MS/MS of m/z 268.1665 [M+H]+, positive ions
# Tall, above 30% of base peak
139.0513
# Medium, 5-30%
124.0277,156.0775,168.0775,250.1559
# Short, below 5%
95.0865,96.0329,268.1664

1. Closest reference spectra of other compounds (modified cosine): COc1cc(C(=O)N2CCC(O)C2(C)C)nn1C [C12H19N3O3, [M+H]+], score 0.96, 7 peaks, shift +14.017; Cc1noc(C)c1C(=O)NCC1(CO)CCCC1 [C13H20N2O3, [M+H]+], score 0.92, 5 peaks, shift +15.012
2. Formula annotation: C13H21N3O3
3. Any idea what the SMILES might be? COc1cc(C(=O)NCC2CCCCC2O)nn1C
4. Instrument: Bruker timsTOF Pro 2
5. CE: stepped 20/40/60 eV
6. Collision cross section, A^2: 163.6
